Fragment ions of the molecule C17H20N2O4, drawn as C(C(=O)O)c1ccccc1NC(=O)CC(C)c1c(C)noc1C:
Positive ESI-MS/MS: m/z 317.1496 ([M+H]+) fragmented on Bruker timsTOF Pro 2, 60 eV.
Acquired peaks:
high, 30-100%: 82.065 [C5H8N+], 106.066 [C7H8N+]
mid, 5-30%: 67.041 [C4H5N+], 77.038 [C6H5+], 81.057 [C5H7N+], 124.076 [C7H10NO+], 132.045 [C8H6NO+], 134.060 [C8H8NO+]
low, 0-5%: 79.054 [C6H7+], 80.050 [C5H6N+], 94.065 [C6H8N+], 96.082 [C6H10N+], 105.034 [C7H5O+]
